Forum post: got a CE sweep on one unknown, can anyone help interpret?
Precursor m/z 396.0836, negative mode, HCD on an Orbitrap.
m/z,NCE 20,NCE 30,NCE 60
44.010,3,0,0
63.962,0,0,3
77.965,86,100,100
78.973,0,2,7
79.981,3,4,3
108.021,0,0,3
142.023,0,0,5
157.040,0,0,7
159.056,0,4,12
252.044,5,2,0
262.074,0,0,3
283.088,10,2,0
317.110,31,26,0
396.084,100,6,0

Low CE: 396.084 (C17H16F2N3O4S-) most intense. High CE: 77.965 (NO2S-) most intense.
Which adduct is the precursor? [M-H]-. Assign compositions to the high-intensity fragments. 317.110 C17H15F2N2O2-, 283.088 C16H12FN2O2-, 159.056 C9H7N2O-, 77.965 NO2S-. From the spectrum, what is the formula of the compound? C17H17F2N3O4S. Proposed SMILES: COc1ccc(C(F)(F)C(=O)Nc2ccc3c(c2)N(S(N)(=O)=O)CC3)cc1.
